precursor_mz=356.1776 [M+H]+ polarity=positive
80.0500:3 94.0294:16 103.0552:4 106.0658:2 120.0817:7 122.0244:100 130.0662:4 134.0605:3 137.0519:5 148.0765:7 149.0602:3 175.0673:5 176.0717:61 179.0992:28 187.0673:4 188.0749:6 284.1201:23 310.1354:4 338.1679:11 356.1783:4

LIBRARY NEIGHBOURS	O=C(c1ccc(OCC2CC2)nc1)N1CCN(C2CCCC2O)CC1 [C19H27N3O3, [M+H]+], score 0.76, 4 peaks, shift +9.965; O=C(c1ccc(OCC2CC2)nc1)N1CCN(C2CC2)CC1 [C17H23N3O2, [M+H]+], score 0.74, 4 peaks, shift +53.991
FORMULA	C20H22FN3O2
FRAGMENTS	179.0992 C10H12FN2+, 176.0717 C10H10NO2+, 122.0244 C6H4NO2+
GROUPS	amide; aniline nitrogen; benzene ring; pyridine; pyrrolidine; aryl fluoride
SMILES	O=C(Nc1c(F)cccc1N1CCCC1)c1ccnc(OC2CCC2)c1
INSTRUMENT	Bruker timsTOF Pro 2
COLLISION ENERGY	40 eV
CCS	191.1
